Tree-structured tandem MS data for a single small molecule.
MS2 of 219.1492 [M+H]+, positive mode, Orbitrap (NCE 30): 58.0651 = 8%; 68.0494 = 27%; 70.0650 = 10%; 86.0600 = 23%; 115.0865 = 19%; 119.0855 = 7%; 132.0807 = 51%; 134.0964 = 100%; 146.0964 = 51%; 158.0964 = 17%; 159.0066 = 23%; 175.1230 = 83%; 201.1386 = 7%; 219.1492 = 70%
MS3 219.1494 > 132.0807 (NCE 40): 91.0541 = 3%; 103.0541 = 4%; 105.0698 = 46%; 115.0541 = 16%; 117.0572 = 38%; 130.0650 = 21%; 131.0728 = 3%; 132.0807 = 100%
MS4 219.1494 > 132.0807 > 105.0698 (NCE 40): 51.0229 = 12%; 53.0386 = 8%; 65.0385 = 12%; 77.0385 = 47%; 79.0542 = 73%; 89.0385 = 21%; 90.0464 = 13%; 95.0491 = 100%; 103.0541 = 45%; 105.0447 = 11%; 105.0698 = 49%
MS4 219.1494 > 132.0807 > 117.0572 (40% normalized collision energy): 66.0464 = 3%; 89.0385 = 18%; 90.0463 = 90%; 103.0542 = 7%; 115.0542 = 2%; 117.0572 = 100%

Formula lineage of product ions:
C13H19N2O+ -(C4H9NO)-> C9H10N+ -(CHN)-> C8H9+
C13H19N2O+ -(C4H9NO)-> C9H10N+ -(CH3)-> C8H7N+
Molecular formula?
C13H18N2O
Resolved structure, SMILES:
OC1CNCC1N1CCc2ccccc2C1
